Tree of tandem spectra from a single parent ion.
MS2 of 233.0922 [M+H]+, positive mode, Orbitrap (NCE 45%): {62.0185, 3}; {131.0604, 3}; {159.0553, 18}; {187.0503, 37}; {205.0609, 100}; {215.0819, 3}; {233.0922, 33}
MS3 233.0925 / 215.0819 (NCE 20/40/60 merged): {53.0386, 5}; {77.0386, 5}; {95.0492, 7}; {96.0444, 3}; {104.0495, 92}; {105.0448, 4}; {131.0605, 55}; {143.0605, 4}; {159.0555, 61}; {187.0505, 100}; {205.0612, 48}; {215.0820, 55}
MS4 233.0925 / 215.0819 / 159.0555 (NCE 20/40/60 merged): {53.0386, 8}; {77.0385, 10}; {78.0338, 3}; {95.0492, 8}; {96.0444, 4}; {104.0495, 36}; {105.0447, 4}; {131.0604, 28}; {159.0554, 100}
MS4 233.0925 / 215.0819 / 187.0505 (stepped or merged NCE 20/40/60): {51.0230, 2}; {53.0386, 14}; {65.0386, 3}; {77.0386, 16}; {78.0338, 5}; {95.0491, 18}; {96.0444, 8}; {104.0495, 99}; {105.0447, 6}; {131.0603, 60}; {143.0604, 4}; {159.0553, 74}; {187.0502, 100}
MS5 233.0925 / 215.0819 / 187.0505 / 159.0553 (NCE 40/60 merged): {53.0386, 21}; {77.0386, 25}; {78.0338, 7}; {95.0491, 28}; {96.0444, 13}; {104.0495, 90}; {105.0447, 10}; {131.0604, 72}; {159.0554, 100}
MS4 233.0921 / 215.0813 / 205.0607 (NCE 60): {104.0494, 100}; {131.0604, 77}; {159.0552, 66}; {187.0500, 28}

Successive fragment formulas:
C12H13N2O3+, minus H2O gives C12H11N2O2+, minus C3H4O gives C9H7N2O+
C12H13N2O3+, minus H2O gives C12H11N2O2+, minus C2H4 gives C10H7N2O2+, minus CO gives C9H7N2O+
So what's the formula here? C12H12N2O3. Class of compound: Organoheterocyclic compounds > Diazanaphthalenes > Naphthyridines. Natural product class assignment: Alkaloids; Nicotinic acid alkaloids. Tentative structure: CCn1cc(C(=O)O)c(=O)c2ccc(C)nc21. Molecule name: nalidixic acid.
